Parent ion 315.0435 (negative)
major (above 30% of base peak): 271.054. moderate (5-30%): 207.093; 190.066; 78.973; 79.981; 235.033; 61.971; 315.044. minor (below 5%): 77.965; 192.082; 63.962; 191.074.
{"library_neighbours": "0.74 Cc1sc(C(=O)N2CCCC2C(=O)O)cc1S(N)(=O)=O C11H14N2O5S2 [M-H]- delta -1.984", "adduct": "[M-H]-", "formula": "C15H12N2O4S", "precursor_ion": "C15H11N2O4S-", "neutral_losses": "CO2 (carbon dioxide) to 271.054", "smiles": "CN(C1=NS(=O)(=O)c2ccccc21)c1ccccc1C(=O)O", "name": "2-[(1,1-dioxido-1,2-benzisothiazol-3-yl)(methyl)amino]benzoic acid", "instrument": "Orbitrap ID-X, MSn scans merged into one pseudo-MS2", "collision_energy": "merged NCE 15/20/40/60"}
